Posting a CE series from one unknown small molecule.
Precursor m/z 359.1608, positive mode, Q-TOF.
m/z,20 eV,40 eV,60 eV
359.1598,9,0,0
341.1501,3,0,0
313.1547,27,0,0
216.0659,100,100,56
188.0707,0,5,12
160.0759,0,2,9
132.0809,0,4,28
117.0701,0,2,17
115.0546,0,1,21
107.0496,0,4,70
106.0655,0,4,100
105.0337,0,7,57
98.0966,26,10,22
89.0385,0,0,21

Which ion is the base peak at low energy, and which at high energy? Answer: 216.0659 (C12H10NO3+) and 106.0655 (C7H8N+), respectively.
adduct: [M+H]+
formula: C19H22N2O5
smiles: O=C1CCC(=O)N1Cc1ccc(C(=O)NC2(C(=O)O)CCCCC2)cc1
name: 1-{4-[(2,5-dioxopyrrolidin-1-yl)methyl]benzamido}cyclohexane-1-carboxylic acid
